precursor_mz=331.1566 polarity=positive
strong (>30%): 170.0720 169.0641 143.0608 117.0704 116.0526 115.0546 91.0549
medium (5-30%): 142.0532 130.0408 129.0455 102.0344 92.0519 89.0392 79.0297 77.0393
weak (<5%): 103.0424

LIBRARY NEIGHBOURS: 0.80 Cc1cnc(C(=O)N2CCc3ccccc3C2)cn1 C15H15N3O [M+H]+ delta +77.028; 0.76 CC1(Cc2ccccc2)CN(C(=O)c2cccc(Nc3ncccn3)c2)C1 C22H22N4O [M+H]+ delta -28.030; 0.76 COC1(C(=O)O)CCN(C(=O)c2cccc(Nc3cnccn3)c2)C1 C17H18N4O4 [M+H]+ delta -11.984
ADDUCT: [M+H]+
CANDIDATE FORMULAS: C14H28F2O2S2 (-1.7 ppm), C9H23FN6O4S (+2.3 ppm), C20H18N4O (+3.8 ppm), C13H28Cl2N2O3 (+4.9 ppm), C14H25F3O3S (+5.1 ppm); 49 CHNOPSFCl formulas within 10 ppm
FORMULA: C20H18N4O
DIAGNOSTIC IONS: 91.0549 = benzyl/tropylium; 77.0393 = phenyl
SMILES: O=C(NCC1Cc2ccccc21)c1cccc(Nc2cnccn2)c1
INSTRUMENT: Bruker timsTOF Pro 2
COLLISION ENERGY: 60 eV
